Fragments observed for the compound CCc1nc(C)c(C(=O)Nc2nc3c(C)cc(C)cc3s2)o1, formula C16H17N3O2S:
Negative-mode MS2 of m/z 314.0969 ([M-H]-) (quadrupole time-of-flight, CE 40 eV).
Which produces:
{"ms2": [[69.0337, 6], [82.0655, 4], [95.0365, 6], [110.0605, 100], [150.0386, 10], [162.0380, 87], [176.0408, 4], [176.0531, 3], [177.0488, 75], [178.0328, 8], [242.0750, 8], [314.0959, 21]]}
